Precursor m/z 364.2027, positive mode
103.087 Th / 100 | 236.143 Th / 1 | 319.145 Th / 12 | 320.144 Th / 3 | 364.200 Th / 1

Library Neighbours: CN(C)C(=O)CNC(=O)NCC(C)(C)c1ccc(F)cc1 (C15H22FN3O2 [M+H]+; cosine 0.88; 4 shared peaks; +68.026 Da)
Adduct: [M+H]+
Candidate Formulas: C11H28ClF2N7O2 (-1.9 ppm), C22H25N3O2 (+2.1 ppm), C13H28F3N3O5 (-7.4 ppm), C15H30N3O5P (+8.6 ppm), C20H24F3N3 (+8.8 ppm); 43 CHNOPSFCl formulas within 10 ppm
Formula: C22H25N3O2
Rdbe: 12
Smiles: CCNC(=O)CNC(=O)NCC1CC2c3ccccc3C1c1ccccc12
Instrument: Bruker timsTOF Pro 2
Collision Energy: 20 eV
Ccs: 191.5
